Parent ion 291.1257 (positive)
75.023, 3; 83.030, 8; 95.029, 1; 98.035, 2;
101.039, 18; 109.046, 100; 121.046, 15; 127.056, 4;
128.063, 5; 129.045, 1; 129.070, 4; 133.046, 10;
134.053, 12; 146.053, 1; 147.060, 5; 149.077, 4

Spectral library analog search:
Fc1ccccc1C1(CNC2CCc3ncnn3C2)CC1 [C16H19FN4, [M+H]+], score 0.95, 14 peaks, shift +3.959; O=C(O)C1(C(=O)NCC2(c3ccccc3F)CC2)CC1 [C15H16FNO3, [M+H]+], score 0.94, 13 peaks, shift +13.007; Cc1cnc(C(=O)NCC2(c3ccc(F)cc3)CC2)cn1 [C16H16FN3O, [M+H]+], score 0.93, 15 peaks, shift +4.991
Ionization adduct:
[M+H]+
What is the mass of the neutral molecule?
290.1179
Formulas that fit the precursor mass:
C14H15FN4O2 (+1.8 ppm), C11H19ClF4N2 (+3.9 ppm), C9H16ClFN8 (+4.7 ppm), C14H18N4OS (-5.9 ppm), C7H20FN4O5P (+10.0 ppm); 31 CHNOPSFCl formulas within 10 ppm
State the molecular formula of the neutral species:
C14H15FN4O2
Can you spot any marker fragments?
109.046 = fluorobenzyl
Unsaturation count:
9
Molecular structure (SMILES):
O=C(NCc1n[nH]c(=O)[nH]1)C1(c2cccc(F)c2)CCC1
Which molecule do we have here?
1-(3-fluorophenyl)-N-[(5-oxo-4,5-dihydro-1H-1,2,4-triazol-3-yl)methyl]cyclobutane-1-carboxamide
MS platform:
Bruker timsTOF Pro 2
Which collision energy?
60 eV
Collision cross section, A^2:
170.7
